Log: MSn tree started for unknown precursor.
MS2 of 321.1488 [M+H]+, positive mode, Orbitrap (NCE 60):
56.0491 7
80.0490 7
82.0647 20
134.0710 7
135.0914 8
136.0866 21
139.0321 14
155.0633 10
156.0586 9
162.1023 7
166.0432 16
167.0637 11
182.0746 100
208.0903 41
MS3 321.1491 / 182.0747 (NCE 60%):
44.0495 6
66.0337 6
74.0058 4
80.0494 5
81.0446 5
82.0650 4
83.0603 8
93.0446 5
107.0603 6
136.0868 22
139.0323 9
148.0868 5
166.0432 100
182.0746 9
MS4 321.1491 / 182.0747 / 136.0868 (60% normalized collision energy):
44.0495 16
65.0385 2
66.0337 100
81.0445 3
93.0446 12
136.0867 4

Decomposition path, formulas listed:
C14H21N6OS+, minus C6H9N3O gives C8H12N3S+, minus CH2S gives C7H10N3+
Formula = C14H20N6OS
Smiles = CSc1ncc(C)c(N2CCN(Cc3noc(C)n3)CC2)n1
